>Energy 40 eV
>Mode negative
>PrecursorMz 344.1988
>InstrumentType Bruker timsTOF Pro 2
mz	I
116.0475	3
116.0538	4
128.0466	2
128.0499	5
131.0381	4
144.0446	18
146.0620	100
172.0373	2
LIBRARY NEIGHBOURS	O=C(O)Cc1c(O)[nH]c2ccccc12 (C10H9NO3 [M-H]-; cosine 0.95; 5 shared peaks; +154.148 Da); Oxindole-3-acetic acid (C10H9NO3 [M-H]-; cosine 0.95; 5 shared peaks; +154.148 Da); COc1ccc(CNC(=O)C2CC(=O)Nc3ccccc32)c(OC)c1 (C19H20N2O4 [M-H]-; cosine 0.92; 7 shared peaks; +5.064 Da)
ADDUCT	[M-H]-
NEUTRAL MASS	345.2052
FORMULA	C19H27N3O3
FRAGMENTS	146.0620 C9H8NO-, 144.0446 C9H6NO-, 131.0381 C8H5NO-, 128.0499 C9H6N-
SMILES	N1(C(CNC(=O)C2CC(=O)Nc3ccccc32)C(C)C)CCOCC1
